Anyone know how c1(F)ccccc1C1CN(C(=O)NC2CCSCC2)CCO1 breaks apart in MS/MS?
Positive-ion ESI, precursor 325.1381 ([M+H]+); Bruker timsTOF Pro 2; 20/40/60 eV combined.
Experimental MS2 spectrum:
Product m/z	Abundance	assignment
70.0289	14	C3H4NO+
72.0447	10	C3H6NO+
91.0544	7	C7H7+
101.0411	10	C5H9S+
103.0549	5
109.0452	13	C7H6F+
118.0663	6
121.0454	5	C8H6F+
123.0608	5	C8H8F+
136.0567	5	C8H7FN+
137.0656	7
138.0716	8	C8H9FN+
139.0560	4	C8H8FO+
146.0448	5
162.0722	5	C10H9FN+
164.0879	10	C10H11FN+
180.0827	5	C10H11FNO+
182.0985	100	C10H13FNO+
208.0779	30	C11H11FNO2+
325.1389	38	C16H22FN2O2S+
CCS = 176.9
